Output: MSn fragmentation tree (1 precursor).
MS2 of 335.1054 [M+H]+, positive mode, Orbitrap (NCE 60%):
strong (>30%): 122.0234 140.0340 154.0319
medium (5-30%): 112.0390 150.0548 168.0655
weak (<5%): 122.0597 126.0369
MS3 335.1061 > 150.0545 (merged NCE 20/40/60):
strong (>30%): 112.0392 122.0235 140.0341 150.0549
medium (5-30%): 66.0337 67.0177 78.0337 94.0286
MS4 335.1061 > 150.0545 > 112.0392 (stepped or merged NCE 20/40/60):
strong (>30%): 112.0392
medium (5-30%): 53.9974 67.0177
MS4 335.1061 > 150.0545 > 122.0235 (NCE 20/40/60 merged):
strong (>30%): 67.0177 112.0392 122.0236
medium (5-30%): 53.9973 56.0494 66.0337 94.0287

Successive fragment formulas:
C16H19N2O4S+ -(C8H11NO2S)-> C8H8NO2+ -(C3H2)-> C5H6NO2+
C16H19N2O4S+ -(C8H11NO2S)-> C8H8NO2+ -(C2H4)-> C6H4NO2+
1. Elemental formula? C16H18N2O4S
2. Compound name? methyl 2-{[(2-ethoxy-3-pyridinyl)carbonyl]amino}-4,5-dimethyl-3-thiophenecarboxylate
3. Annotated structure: CCOc1ncccc1C(=O)Nc1sc(C)c(C)c1C(=O)OC
